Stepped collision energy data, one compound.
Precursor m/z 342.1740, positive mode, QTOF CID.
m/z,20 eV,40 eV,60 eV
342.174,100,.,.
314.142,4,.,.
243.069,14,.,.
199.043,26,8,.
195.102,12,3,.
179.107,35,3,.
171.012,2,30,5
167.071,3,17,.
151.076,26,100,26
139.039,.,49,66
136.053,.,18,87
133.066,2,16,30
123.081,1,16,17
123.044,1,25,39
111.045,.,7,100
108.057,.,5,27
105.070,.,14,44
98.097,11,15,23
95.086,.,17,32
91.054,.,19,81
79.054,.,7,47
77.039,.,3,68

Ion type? [M+H]+
What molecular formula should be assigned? C17H27NO4S
Suggested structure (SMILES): CCOc1cc(S(=O)(=O)N2CCC(C)CC2)c(OCC)cc1C
